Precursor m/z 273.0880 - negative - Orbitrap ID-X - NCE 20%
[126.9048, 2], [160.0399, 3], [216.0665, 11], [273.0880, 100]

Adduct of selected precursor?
[M-H]-
Neutral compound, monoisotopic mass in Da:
274.0954
Which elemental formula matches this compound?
C14H14N2O4
Which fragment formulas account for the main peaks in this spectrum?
216.0665 C12H10NO3-, 160.0399 C9H6NO2-
Give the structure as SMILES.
CN1C(=O)CCC(N2Cc3ccc(O)cc3C2=O)C1=O
